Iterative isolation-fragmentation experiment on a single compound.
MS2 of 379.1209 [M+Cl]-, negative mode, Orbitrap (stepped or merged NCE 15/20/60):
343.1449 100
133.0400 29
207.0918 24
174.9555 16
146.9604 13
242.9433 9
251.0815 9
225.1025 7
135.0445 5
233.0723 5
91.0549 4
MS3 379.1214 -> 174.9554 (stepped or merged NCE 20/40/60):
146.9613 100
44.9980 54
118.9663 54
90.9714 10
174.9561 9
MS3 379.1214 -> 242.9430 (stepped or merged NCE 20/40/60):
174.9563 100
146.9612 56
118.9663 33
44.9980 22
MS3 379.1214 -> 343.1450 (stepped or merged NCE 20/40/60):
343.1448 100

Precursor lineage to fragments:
C22H20ClN2O2- -(ClH)-> C22H19N2O2-
Formula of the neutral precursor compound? C22H20N2O2
Structure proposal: Cc1ccccc1C(=O)Nc1ccccc1NC(=O)c1ccccc1C
